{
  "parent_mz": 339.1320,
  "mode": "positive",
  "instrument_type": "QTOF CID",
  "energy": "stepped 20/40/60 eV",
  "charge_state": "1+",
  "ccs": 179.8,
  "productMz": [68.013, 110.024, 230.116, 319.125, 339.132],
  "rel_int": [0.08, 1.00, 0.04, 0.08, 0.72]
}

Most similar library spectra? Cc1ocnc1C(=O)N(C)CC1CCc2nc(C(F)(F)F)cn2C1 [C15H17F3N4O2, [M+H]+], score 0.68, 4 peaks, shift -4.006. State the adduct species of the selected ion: [M+H]+. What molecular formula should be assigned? C17H17F3N2O2. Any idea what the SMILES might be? Cc1ocnc1C(=O)N1CCC(c2ccc(C(F)(F)F)cc2)CC1. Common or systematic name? 1-(5-methyl-1,3-oxazole-4-carbonyl)-4-[4-(trifluoromethyl)phenyl]piperidine.
